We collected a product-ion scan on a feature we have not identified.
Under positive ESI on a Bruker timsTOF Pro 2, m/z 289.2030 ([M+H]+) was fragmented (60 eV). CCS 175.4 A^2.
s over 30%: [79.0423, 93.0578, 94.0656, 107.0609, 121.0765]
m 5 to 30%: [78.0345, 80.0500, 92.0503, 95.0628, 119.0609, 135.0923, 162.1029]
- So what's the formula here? C16H24N4O
- Best-matching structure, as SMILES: CC(C)N1CCC(N2CCN(c3ccncc3)CC2)C1=O
